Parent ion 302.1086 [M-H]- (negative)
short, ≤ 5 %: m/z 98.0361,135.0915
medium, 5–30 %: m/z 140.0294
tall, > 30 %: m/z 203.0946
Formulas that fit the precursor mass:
C14H17N5OS (+1.6 ppm), C11H18FN5O2S (-2.1 ppm), C9H17F4N5S (+5.9 ppm); 35 CHNOPSFCl formulas within 10 ppm
State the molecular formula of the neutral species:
C14H17N5OS
Precursor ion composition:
C14H16N5OS-
Please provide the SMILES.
CC(c1cccnc1)N(C)C(=O)Nc1nc(C2CC2)ns1
Instrument:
Bruker timsTOF Pro 2
CE:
40 eV
Collision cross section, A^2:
177.7
